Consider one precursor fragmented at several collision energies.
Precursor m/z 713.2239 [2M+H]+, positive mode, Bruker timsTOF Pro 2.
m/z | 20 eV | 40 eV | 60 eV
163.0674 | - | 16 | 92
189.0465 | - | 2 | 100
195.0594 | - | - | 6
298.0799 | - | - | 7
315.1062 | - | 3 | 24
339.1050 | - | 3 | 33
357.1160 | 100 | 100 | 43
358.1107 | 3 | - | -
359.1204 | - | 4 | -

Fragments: 357.1160 C18H15F2N4O2+; 339.1050 C18H13F2N4O+
Formula: C18H14F2N4O2
Smiles: CC(=O)Nc1cc(NC(=O)c2cnn(-c3ccccc3F)c2)ccc1F
Name: N-(3-acetamido-4-fluorophenyl)-1-(2-fluorophenyl)-1H-pyrazole-4-carboxamide
